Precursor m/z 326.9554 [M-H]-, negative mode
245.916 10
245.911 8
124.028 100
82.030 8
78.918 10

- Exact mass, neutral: 327.9614
- What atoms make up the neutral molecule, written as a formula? C12H10BrClN2O2
- What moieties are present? amide; benzene ring; aryl chloride; aryl bromide
- In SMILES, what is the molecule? c1cc(CNC(=O)Cc2ccon2)c(Cl)cc1Br
- Instrument: Bruker timsTOF Pro 2
- Which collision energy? 20 eV
- Collision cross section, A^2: 165.8
